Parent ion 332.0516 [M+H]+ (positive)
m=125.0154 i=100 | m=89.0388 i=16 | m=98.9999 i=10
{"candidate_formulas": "C17H14ClNO2S (+2.9 ppm), C12H14FN3O3S2 (-5.3 ppm), C7H15ClF4N3O3P (-9.8 ppm); 91 CHNOPSFCl formulas within 10 ppm", "formula": "C17H14ClNO2S", "precursor_ion": "C17H15ClNO2S+", "smiles": "O=S(Cc1ccc(Cl)cc1)Cc1cc(-c2ccccc2)on1", "name": "3-{[(4-chlorophenyl)methanesulfinyl]methyl}-5-phenyl-1,2-oxazole", "instrument": "Bruker timsTOF Pro 2", "collision_energy": "60 eV", "ccs": "169.9"}
